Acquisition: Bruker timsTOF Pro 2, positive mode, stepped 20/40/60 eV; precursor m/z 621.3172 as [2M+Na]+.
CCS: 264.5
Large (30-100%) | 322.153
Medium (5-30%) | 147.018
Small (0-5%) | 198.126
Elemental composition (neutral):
C17H21N3O2
Major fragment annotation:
322.153 C17H21N3NaO2+; 198.126 C12H17NNa+; 147.018 C5H4N2NaO2+
Predicted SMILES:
C1CN(C(=O)Nc2cc(C)on2)C(C)(C)C1c1ccccc1
